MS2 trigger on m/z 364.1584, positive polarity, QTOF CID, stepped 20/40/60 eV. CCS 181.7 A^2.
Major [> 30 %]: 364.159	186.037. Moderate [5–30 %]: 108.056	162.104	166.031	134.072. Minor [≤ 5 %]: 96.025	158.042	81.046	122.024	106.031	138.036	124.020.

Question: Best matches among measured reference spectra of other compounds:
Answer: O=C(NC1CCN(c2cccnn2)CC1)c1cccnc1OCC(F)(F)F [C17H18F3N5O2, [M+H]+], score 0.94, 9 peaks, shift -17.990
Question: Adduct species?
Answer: [M+H]+
Question: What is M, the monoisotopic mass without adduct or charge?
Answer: 363.1507
Question: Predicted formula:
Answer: C17H19F2N5O2
Question: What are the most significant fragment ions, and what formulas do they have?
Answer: 186.037 C8H6F2NO2+; 166.031 C8H5FNO2+
Question: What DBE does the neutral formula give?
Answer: 10
Question: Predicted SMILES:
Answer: O=C(NC1CCN(c2cccnn2)CC1)c1cccnc1OCC(F)F
